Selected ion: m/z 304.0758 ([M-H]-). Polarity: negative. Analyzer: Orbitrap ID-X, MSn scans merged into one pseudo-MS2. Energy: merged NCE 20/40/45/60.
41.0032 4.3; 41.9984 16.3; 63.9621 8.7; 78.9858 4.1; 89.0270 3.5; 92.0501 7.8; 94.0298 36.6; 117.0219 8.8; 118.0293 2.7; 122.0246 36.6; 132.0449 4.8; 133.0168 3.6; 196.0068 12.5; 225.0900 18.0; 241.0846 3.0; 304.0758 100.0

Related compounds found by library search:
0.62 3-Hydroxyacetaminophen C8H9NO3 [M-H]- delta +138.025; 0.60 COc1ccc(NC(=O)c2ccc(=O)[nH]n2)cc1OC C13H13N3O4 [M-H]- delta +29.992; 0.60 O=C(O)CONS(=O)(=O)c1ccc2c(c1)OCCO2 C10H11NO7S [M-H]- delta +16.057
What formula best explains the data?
C14H15N3O3S
Anyone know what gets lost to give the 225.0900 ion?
CH3O2S
Structural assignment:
Cc1cc(C)nc(C(=O)Nc2ccc(S(C)(=O)=O)cc2)n1
